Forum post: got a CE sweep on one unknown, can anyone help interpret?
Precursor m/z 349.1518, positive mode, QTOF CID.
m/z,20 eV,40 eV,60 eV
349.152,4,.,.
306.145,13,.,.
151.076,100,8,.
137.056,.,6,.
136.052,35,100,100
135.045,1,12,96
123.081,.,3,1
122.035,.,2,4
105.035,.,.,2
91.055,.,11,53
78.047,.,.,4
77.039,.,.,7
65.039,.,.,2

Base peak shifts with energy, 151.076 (C9H11O2+) first, then 136.052 (C6H6N3O+) at the top of the ramp.
Q: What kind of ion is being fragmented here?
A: [M+H]+
Q: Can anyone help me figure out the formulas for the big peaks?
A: 151.076 C9H11O2+, 136.052 C6H6N3O+, 135.045 C8H7O2+, 91.055 C7H7+
Q: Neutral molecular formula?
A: C16H20N4O5
Q: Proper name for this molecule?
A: methyl 2-[3-({[(2,3-dimethoxyphenyl)methyl]carbamoyl}amino)-1H-pyrazol-1-yl]acetate
Q: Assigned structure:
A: COC(=O)Cn1ccc(NC(=O)NCc2cccc(OC)c2OC)n1
